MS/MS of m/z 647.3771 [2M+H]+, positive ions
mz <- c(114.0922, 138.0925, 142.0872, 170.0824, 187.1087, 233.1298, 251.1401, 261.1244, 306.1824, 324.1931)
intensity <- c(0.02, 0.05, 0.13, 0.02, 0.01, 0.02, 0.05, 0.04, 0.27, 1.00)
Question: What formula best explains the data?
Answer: C16H25N3O4
Question: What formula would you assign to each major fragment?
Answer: 324.1931 C16H26N3O4+; 306.1824 C16H24N3O3+; 261.1244 C14H17N2O3+; 251.1401 C13H19N2O3+; 142.0872 C7H12NO2+; 138.0925 C8H12NO+
Question: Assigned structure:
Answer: CN(C)C(=O)C1CCC(C(=O)NC2CCC(=O)NC23CCC3)O1
Question: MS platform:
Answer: Bruker timsTOF Pro 2
Question: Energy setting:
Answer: stepped 20/40/60 eV
Question: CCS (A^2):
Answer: 237.8
